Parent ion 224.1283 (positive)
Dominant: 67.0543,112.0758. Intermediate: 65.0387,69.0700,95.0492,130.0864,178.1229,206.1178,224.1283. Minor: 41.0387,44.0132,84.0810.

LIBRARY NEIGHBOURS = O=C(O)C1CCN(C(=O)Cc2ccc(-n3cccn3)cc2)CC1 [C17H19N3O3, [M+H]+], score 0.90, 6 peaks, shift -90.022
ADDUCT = [M+H]+
FORMULA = C12H17NO3
PRECURSOR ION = C12H18NO3+
NEUTRAL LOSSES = H2O (water) to 206.1178; CH2O2 (formic acid (or H2O + CO)) to 178.1229
SMILES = O=C(O)C1CCC(NC(=O)C2CC=CC2)C1
INSTRUMENT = Orbitrap ID-X
COLLISION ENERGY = merged NCE 20/30/60
